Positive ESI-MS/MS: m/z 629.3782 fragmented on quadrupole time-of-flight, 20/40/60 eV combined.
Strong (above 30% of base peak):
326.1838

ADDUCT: [2M+Na]+
FORMULA: C17H25N3O2
FRAGMENTS: 326.1838 C17H25N3NaO2+
